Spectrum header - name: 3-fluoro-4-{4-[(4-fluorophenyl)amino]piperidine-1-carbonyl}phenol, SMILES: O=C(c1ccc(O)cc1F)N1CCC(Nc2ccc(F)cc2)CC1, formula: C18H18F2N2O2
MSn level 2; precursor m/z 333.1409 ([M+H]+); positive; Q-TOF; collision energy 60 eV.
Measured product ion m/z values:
139.020	100	C7H4FO2+
83.029	29	C5H4F+
111.025	17
84.081	5	C5H10N+
CCS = 175.7
